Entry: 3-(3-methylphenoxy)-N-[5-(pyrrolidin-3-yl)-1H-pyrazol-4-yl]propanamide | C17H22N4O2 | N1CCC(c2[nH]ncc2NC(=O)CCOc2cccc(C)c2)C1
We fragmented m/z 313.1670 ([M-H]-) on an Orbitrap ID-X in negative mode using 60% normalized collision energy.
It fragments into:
**tall (above 30% of base peak)** 107.0497 [C7H7O-]
**medium (5-30%)** 134.0354 [C6H4N3O-] 177.0775 [C8H9N4O-]
